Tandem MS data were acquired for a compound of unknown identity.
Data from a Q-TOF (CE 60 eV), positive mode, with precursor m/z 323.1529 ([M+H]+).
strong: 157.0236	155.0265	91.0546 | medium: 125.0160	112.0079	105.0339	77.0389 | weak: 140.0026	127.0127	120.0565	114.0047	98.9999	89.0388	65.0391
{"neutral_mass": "322.1448", "fragments": "155.0265 C8H8ClO+, 125.0160 C7H6Cl+, 112.0079 C6H5Cl+, 105.0339 C7H5O+, 91.0546 C7H7+", "diagnostic_ions": "125.0160 = chlorobenzyl; 91.0546 = benzyl/tropylium; 77.0389 = phenyl", "formula": "C17H23ClN2O2", "smiles": "COc1ccc(CN2CCC(N3CCCC3=O)CC2)c(Cl)c1"}
